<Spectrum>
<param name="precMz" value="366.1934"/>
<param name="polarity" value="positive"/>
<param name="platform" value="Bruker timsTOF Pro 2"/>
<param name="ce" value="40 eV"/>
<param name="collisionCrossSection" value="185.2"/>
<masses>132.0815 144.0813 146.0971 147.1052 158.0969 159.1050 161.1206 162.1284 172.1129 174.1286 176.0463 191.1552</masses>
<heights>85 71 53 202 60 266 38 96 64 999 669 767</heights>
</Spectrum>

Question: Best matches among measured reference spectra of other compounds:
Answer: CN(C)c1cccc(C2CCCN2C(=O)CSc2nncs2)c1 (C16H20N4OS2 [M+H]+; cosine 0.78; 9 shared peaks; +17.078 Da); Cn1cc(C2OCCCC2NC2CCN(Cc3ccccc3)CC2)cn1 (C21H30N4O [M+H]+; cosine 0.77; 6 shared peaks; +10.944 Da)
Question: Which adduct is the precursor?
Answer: [M+H]+
Question: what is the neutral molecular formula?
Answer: C20H23N5O2
Question: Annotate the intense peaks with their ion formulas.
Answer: 191.1552 C12H19N2+; 176.0463 C8H6N3O2+; 174.1286 C12H16N+
Question: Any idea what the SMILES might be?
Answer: c1(N(C)C)cccc(C2CCCN2C(=O)c2cnc3c(cnn3C)c2O)c1
